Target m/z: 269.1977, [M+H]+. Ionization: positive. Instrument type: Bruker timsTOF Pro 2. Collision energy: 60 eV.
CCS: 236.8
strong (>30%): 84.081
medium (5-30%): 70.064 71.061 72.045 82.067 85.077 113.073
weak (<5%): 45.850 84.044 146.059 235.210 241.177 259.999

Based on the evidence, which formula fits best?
C13H24N4O2
Tentative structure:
CN(C)C(=O)N1CCN(C(=O)C2CCCNC2)CC1
